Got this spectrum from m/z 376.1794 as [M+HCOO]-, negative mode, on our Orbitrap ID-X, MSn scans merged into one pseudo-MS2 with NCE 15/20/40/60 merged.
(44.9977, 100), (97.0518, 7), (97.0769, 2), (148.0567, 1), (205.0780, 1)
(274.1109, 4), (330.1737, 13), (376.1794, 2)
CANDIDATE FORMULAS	C9H24ClF2N9 (+0.2 ppm), C17H22FN5O (+1.1 ppm), C16H29NO4S (-1.6 ppm), C13H27F2NO6 (+1.7 ppm), C15H27FN3O2P (-3.9 ppm); 11 CHNOPSFCl formulas within 5 ppm
FORMULA	C17H22FN5O
FRAGMENTS	330.1737 C17H21FN5O-, 274.1109 C13H13FN5O-, 97.0518 C3H5N4-
NEUTRAL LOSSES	CH2O2 (formic acid from the adduct) to 330.1737
GROUPS	urea, benzene ring, aryl fluoride
SMILES	CC(C)(C)n1ncnc1CNC(=O)NC1CCc2cc(F)ccc21
